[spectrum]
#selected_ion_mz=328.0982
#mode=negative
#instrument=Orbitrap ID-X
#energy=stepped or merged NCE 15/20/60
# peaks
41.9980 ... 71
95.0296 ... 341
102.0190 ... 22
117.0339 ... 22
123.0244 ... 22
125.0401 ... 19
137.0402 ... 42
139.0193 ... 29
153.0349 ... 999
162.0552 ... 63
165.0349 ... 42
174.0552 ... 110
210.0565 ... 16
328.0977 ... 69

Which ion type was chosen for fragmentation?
[M-H]-
What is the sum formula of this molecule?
C18H16FNO4
Candidate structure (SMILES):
O=C(Cc1ccccc1)NCC(=O)OCC(=O)c1ccc(F)cc1
